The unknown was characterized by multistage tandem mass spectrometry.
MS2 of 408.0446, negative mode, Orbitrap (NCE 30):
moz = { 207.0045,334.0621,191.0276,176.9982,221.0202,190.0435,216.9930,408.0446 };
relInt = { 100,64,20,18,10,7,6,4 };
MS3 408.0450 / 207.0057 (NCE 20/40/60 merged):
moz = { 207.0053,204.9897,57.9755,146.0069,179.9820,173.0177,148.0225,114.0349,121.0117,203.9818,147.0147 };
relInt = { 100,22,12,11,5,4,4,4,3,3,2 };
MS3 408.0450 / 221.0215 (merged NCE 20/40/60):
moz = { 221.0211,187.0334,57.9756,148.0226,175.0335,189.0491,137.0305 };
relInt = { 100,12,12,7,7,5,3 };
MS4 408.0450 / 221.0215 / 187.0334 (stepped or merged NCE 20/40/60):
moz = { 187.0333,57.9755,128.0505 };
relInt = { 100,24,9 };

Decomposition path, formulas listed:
C18H13F3N3OS2-, minus C9H6F3NO gives C9H7N2S2-
C18H13F3N3OS2-, minus C8H4F3NO gives C10H9N2S2-, minus H2S gives C10H7N2S-
Adduct: [M-H]-
Formula: C18H14F3N3OS2
Smiles: O=C(CSc1ncnc2sc3c(c12)CCC3)Nc1cccc(C(F)(F)F)c1
